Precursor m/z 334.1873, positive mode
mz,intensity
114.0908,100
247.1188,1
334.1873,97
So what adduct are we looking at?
[M+H]+
Formula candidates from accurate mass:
C16H23N5O3 (-0.2 ppm), C8H25ClFN9O2 (-1.1 ppm), C13H27ClF3N3O (+1.6 ppm), C11H23F4N5O2 (+3.7 ppm); 12 CHNOPSFCl formulas within 5 ppm
Molecular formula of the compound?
C16H23N5O3
Which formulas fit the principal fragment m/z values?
114.0908 C6H12NO+
Which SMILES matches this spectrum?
Cc1cnc2c(c1NCCN1CCOCC1)c(=O)n(C)c(=O)n2C
MS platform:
Orbitrap ID-X
Energy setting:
15% (normalized)
